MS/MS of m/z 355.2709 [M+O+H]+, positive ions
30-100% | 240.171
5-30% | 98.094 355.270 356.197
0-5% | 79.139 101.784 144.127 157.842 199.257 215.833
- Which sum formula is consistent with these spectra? C18H34N4O2
- Rings/DBs: 4
- What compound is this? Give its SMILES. C(=O)(NC1CCN(C2CCN(C)CC2)CC1)N1CCCOC(C)C1
- Instrument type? Bruker timsTOF Pro 2
- Collision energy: 20 eV
- Collision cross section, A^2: 193.7
